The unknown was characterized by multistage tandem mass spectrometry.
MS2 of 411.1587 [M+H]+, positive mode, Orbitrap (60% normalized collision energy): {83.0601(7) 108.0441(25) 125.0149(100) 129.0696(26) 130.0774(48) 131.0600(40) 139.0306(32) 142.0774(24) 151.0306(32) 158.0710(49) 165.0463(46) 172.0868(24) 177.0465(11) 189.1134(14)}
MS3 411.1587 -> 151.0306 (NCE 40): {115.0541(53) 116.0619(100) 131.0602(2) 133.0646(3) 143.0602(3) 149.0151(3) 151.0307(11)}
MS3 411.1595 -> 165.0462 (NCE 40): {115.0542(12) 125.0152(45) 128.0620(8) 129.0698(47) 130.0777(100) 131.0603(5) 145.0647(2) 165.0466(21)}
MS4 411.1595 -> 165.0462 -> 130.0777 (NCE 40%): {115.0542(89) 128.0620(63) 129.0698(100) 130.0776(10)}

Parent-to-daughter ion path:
C22H24ClN4O2+ -(C13H16N4O2)-> C9H8Cl+
C22H24ClN4O2+ -(C12H14N4O2)-> C10H10Cl+ -(Cl)-> C10H10+
What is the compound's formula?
C22H23ClN4O2
Annotated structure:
Clc1ccccc1C1(C(=O)NCc2cccnc2-n2ccnc2C)CCOCC1
